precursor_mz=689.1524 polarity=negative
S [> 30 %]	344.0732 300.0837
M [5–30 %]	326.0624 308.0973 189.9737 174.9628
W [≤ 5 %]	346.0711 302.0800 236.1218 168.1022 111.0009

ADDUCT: [2M-H]-
NEUTRAL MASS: 345.0802
FORMULA: C15H20ClNO4S
PRECURSOR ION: C30H39Cl2N2O8S2-
FRAGMENTS: 344.0732 C15H19ClNO4S-; 326.0624 C15H17ClNO3S-; 300.0837 C14H19ClNO2S-; 189.9737 C6H5ClNO2S-; 174.9628 C6H4ClO2S-
GROUPS: carboxylic acid; sulfonamide; benzene ring; piperidine; aryl chloride
SMILES: O=C(O)CCCC1CCCCN1S(=O)(=O)c1ccc(Cl)cc1
INSTRUMENT: Bruker timsTOF Pro 2
COLLISION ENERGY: 60 eV
CCS: 243.3
